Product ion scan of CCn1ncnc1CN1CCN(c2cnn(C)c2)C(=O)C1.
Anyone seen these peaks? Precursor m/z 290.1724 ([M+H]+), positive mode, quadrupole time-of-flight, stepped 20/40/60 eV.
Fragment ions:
165.1145 / 1.000 <C8H13N4+> | 193.1093 / 0.343 <C9H13N4O+> | 262.1777 / 0.153 <C12H20N7+> | 290.1726 / 0.111 <C13H20N7O+> | 124.0880 / 0.060 <C6H10N3+> | 110.0720 / 0.041 <C5H8N3+> | 136.0879 / 0.027 <C7H10N3+> | 139.0990 / 0.027 <C6H11N4+> | 138.1036 / 0.024 <C7H12N3+> | 122.0724 / 0.024 <C6H8N3+> | 95.0611 / 0.023 <C5H7N2+> | 153.1140 / 0.021 <C7H13N4+>
Ion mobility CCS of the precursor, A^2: 167.1
